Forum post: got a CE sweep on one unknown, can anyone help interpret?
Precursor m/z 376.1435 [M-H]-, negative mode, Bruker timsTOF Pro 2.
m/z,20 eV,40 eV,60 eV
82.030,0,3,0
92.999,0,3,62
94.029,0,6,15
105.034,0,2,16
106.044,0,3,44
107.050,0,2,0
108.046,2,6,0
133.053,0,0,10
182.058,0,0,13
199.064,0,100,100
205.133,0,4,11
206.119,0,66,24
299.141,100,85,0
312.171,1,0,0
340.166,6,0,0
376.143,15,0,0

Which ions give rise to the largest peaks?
299.141 C17H19N2O3-; 205.133 C12H17N2O-; 105.034 C7H5O-; 94.029 C5H4NO-
What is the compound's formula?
C19H24ClN3O3
Can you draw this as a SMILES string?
CCN(CC)C(=O)Cc1ccc(NC(=O)CCc2c(C)noc2Cl)cc1
Which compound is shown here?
3-(5-chloro-3-methyl-1,2-oxazol-4-yl)-N-{4-[(diethylcarbamoyl)methyl]phenyl}propanamide
